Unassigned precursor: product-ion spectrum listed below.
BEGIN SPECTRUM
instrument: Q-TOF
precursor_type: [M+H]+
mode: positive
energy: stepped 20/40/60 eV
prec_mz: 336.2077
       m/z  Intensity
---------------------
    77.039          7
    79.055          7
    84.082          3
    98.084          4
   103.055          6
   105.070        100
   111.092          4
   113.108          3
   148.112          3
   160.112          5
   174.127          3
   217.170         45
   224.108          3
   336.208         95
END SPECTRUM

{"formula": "C21H25N3O", "groups": "tertiary amine, benzene ring", "smiles": "Cc1ccccc1CN1CCCN(Cc2nc3ccccc3o2)CC1"}
